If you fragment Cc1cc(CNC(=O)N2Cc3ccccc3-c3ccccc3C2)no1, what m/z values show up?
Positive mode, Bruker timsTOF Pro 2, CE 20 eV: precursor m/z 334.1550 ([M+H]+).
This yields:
> 179.086 100
> 222.092 21
> 196.113 12
> 334.156 7
> 139.051 2
CCS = 182.1
